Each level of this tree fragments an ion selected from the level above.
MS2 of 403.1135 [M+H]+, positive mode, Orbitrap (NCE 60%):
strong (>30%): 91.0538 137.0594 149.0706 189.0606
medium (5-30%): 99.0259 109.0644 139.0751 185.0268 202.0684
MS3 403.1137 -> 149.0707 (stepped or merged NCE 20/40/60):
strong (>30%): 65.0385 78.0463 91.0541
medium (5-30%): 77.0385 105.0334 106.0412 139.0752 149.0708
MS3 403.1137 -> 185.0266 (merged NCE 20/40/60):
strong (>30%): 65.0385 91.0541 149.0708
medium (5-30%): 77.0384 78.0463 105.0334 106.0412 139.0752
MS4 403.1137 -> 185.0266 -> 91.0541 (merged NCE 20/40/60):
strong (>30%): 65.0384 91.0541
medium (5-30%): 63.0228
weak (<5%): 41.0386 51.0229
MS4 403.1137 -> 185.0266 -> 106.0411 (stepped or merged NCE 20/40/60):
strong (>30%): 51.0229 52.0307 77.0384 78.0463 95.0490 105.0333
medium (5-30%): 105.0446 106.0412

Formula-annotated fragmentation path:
C20H23N2O3S2+ -(C12H14N2S)-> C8H9O3S+ -(CH2O3S)-> C7H7+
C20H23N2O3S2+ -(C12H14N2S)-> C8H9O3S+ -(CH3O2S)-> C7H6O+
{"formula": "C20H22N2O3S2", "smiles": "COc1ccc(S(=O)(=O)NCCc2sc(-c3ccccc3)nc2C)cc1C"}
